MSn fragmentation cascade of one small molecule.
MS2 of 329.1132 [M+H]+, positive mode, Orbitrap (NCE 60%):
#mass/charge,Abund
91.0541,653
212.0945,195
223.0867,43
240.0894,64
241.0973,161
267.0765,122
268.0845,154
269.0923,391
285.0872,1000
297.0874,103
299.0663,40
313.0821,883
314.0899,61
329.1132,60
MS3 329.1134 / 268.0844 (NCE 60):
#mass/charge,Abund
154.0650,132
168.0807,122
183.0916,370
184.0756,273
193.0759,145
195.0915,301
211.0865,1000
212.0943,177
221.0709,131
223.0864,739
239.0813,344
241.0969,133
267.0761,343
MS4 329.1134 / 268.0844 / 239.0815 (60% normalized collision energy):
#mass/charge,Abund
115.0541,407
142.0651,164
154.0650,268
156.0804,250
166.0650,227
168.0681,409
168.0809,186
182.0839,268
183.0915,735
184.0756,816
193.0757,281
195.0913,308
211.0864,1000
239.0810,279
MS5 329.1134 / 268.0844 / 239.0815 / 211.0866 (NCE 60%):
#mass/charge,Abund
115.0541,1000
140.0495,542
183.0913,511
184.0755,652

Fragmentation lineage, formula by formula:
C17H17N2O5+, minus C2H5O2 gives C15H12N2O3+, minus CHO gives C14H11N2O2+, minus CO gives C13H11N2O+
Q: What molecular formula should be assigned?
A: C17H16N2O5
Q: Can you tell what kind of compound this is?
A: Organoheterocyclic compounds > Diazanaphthalenes > Naphthyridines
Q: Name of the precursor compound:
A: 8,9-dimethoxy-2,4-dimethyl-5-oxo-5,6-dihydrobenzo[c][2,7]naphthyridine-1-carboxylic acid
Q: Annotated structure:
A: COc1cc2nc(O)c3c(C)nc(C)c(C(=O)O)c3c2cc1OC
